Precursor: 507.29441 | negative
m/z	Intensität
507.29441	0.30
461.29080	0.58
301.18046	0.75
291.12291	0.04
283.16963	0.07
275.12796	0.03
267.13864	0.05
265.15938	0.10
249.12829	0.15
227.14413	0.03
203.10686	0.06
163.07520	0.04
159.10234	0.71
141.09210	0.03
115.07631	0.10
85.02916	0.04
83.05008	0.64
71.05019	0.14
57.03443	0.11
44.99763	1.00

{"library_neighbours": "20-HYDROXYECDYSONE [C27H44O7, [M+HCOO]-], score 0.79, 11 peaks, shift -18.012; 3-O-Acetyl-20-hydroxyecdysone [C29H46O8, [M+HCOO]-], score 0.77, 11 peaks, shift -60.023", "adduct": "[M+HCOO]-", "formula": "C27H42O6", "fragments": "461.29080 C27H41O6-, 301.18046 C19H25O3-, 265.15938 C19H21O-, 249.12829 C18H17O-, 159.10234 C8H15O3-, 83.05008 C5H7O-, 71.05019 C4H7O-, 57.03443 C3H5O-", "neutral_losses": "CH2O2 (formic acid from the adduct) to 461.29080", "class": "Lipids and lipid-like molecules / Steroids and steroid derivatives", "np_class": "Terpenoids / Steroids", "groups": "ketone; alcohol; steroid-type tetracycle", "smiles": "CC(C)(O)CCC(O)C(C)(O)C1CC=C2C3=C(CCC21C)C1(C)CC(O)C(O)CC1C(=O)C3", "name": "Podecdysone B", "reported_from": "Niedenzuella multiglandulosa", "instrument": "Orbitrap ID-X, MSn scans merged into one pseudo-MS2", "collision_energy": "merged NCE 20/30/40/60"}
